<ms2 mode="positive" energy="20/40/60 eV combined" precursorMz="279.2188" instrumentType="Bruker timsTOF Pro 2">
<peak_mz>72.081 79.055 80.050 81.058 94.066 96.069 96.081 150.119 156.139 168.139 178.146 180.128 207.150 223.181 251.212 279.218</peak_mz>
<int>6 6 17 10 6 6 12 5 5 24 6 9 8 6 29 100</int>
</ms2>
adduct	[M+H]+
formula	C15H26N4O
smiles	C1(C2COCCN(Cc3cn(C(C)C)nn3)C2)CCC1
